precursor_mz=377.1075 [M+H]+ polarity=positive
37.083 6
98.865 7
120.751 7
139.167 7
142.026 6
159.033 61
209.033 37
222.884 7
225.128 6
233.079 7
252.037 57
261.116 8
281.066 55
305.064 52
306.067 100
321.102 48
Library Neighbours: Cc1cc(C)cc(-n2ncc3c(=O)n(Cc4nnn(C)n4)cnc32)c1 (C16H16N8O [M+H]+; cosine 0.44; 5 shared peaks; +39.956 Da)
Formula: C15H11F3N8O
Fragments: 281.066 C12H8F3N4O+
Smiles: c1c(-n2ncc3c(=O)n(Cc4nnn(C)n4)cnc32)cccc1C(F)(F)F
Instrument: Bruker timsTOF Pro 2
Collision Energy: 20/40/60 eV combined
Ccs: 184.6
